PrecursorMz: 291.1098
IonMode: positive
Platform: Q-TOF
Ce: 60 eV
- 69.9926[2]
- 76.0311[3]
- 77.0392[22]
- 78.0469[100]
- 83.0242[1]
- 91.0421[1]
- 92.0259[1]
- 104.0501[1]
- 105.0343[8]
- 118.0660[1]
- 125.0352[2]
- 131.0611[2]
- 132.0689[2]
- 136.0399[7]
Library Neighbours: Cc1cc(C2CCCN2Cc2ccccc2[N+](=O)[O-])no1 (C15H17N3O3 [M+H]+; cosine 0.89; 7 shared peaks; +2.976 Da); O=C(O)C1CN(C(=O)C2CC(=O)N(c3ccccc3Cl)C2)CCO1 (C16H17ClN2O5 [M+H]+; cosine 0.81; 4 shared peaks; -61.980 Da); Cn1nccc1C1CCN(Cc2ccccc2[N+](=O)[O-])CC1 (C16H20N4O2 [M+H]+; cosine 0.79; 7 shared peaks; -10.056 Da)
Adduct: [M+H]+
Formula: C13H14N4O4
Diagnostic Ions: 77.0392 = phenyl
Groups: nitro, urea, benzene ring
Smiles: Cc1cc(NC(=O)N(C)Cc2ccccc2[N+](=O)[O-])no1
